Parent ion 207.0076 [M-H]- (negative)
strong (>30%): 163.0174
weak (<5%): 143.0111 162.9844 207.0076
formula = C8H4F4O2
neutral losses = CO2 (carbon dioxide) to 163.0174
groups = carboxylic acid; benzene ring; trifluoromethyl; aryl fluoride
smiles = O=C(O)c1c(F)cccc1C(F)(F)F
instrument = Orbitrap ID-X
collision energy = NCE 15%
